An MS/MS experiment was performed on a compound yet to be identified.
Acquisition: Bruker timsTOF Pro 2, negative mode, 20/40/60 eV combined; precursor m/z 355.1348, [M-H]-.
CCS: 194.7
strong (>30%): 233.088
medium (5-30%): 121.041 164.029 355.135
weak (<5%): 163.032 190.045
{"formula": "C17H20N6OS", "smiles": "Cc1cc2c(N3CCN(C(=O)CCc4c[nH]cn4)CC3)ncnc2s1"}
